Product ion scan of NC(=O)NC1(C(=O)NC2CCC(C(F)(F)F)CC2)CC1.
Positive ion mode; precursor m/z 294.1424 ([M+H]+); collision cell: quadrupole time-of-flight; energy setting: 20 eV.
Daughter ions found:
**abundant** 251.137 [C11H18F3N2O+]
**less abundant** 84.045 [C4H6NO+], 127.051 [C5H7N2O2+], 168.100 [C7H13F3N+], 277.116 [C12H16F3N2O2+]
**low abundance** 99.056 [C4H7N2O+], 101.071 [C4H9N2O+], 294.143 [C12H19F3N3O2+]
Ion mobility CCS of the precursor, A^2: 169.2
